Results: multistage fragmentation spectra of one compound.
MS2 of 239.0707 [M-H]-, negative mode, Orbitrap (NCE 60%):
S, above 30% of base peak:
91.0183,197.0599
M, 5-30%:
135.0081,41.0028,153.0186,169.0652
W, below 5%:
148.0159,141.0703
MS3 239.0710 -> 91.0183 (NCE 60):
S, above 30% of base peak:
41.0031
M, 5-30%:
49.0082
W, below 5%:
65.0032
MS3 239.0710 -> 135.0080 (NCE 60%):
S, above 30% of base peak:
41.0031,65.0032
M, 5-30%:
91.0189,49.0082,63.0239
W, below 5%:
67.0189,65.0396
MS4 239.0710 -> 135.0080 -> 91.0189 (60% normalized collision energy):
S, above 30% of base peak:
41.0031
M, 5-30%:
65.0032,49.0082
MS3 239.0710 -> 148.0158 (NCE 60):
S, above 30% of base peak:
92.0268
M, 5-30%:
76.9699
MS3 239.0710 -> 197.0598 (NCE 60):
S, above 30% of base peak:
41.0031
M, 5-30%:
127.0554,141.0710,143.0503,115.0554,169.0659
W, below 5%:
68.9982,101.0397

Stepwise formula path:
C15H11O3- -(C9H8O2)-> C6H3O-
C15H11O3- -(C8H8)-> C7H3O3- -(CO2)-> C6H3O-
C15H11O3- -(C7H7)-> C8H4O3-
C15H11O3- -(C2H2O)-> C13H9O2-
Which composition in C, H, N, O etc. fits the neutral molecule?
C15H12O3
Chemical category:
Phenylpropanoids and polyketides > Flavonoids
Classify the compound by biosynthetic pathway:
Shikimates and Phenylpropanoids > Flavonoids > Flavanones
In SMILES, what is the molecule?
O=C1CC(c2ccccc2)Oc2cc(O)ccc21
Name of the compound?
7-hydroxyflavanone
Known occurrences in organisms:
Virola surinamensis, Zuccagnia punctata, Muntingia calabura, Dalbergia cochinchinensis and 1 more
